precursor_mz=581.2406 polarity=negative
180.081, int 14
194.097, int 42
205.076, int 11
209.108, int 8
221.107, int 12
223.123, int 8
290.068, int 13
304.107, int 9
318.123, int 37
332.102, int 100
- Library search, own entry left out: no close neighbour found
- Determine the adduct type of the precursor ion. [M-H]-
- Molecular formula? C33H34N4O6
- What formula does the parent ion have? C33H33N4O6-
- Calculate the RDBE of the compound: 19
- Which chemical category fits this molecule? Organoheterocyclic compounds > Indoles and derivatives > Pyrroloindoles
- SMILES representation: COC1C2(O)C(=O)N3C=CC(C)(C)c4[nH]c5ccccc5c4C=C3C(=O)N2C23C(CO)C(C)(C)N2c2ccccc2C13O
- So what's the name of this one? Okaramine D
- Isolated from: Penicillium simplicissimum
- Which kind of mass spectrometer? Orbitrap ID-X
- Energy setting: NCE 60
